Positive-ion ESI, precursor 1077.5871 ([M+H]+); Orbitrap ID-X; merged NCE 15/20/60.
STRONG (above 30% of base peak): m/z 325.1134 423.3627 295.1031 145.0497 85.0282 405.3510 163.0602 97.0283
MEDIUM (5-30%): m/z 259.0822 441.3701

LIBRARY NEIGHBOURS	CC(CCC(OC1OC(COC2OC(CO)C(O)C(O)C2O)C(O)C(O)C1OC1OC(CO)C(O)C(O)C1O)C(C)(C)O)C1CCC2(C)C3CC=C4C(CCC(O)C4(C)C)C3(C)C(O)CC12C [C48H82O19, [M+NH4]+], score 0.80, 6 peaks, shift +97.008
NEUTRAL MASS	1076.5767
FORMULA	C53H88O22
CLASS	Lipids and lipid-like molecules > Prenol lipids > Terpene glycosides
NP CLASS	Terpenoids > Triterpenoids > Oleanane triterpenoids
GROUPS	alcohol; glycoside
SMILES	CC1(C)CCC2(COC3OC(CO)C(O)C(O)C3O)C(O)CC3(C)C(=CCC4C5(C)CCC(OC6OC(COC7OC(COC8OCC(O)C(O)C8O)C(O)C(O)C7O)C(O)C(O)C6O)C(C)(C)C5CCC43C)C2C1
REPORTED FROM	Gymnema sylvestre
